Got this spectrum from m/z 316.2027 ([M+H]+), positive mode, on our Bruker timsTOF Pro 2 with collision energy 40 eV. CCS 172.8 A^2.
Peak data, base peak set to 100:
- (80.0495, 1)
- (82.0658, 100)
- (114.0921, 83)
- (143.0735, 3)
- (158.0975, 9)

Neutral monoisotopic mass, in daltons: 315.1947
Peak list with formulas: 158.0975 C11H12N+; 114.0921 C6H12NO+; 82.0658 C5H8N+
What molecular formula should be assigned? C18H25N3O2
RDBE: 8
Functional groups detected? amide; methoxy; tertiary amine; benzene ring; indole; pyrrolidine
Which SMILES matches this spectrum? COC1CC(C(=O)NCCc2c[nH]c3cc(C)ccc23)N(C)C1
